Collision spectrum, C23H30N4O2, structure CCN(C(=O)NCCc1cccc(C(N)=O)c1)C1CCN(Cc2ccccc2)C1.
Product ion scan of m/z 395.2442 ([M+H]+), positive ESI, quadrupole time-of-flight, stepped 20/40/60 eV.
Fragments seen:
91.0548 = 47
160.1129 = 16
177.1392 = 3
205.1707 = 100
395.2454 = 22
